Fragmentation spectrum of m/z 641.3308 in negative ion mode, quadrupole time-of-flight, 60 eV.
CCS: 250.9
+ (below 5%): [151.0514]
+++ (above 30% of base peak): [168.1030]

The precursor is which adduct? [2M-H]-
Chemical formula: C16H23N3O4
Major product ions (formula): 168.1030 C9H14NO2-
Output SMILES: Cc1cc(NC(=O)CCN2C(C(=O)O)CC3CCCCC32)no1
